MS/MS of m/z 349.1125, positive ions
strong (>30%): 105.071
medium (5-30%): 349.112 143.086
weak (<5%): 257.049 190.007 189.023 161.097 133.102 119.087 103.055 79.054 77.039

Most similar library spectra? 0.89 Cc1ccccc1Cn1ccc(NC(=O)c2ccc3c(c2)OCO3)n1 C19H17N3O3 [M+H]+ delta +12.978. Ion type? [M+H]+. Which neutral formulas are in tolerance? C14H11F3N8 (-1.9 ppm), C19H16N4OS (+2.1 ppm), C16H20N4OS2 (-7.6 ppm), C23H18ClF (-8.3 ppm), C19H13FN4O2 (+8.5 ppm); 99 CHNOPSFCl formulas within 10 ppm. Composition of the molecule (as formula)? C19H16N4OS. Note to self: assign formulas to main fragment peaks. 190.007 C8H4N3OS+; 143.086 C11H11+; 105.071 C8H9+. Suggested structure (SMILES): C#CCN(Cc1ccc(C)cc1)C(=O)c1csc(-c2cnccn2)n1. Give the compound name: N-[(4-methylphenyl)methyl]-N-(prop-2-yn-1-yl)-2-(pyrazin-2-yl)-1,3-thiazole-4-carboxamide. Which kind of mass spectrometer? Bruker timsTOF Pro 2. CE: 20 eV. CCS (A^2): 187.4.
